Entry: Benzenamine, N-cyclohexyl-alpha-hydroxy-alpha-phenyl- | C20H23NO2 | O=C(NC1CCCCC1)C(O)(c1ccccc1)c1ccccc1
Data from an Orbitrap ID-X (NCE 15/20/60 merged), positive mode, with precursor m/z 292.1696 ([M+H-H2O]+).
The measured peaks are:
mz = [55.0542,98.0965,104.0494,165.0700,167.0857,182.0966,264.1750,292.1702]
I = [28,60,72,9,11,40,100,14]
ann = ["C4H7+","C6H12N+","C7H6N+","C13H9+","C13H11+","C13H12N+","C19H22N+","C20H22NO+"]
